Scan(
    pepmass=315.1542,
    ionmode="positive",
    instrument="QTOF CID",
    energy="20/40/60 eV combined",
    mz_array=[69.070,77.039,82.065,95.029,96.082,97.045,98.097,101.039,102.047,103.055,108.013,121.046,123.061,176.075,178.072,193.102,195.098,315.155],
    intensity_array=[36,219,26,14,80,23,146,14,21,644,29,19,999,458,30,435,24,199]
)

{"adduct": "[M+H]+", "candidate_formulas": "C9H23ClN6O4 (0.0 ppm), C17H27ClOS (-0.6 ppm), C15H23FN2O2S (+1.6 ppm), C17H21F3O2 (-7.8 ppm), C13H27ClO6 (-8.6 ppm); 37 CHNOPSFCl formulas within 10 ppm", "formula": "C15H23FN2O2S", "smiles": "CC(NC1CCN(S(C)(=O)=O)CC1C)c1cccc(F)c1"}
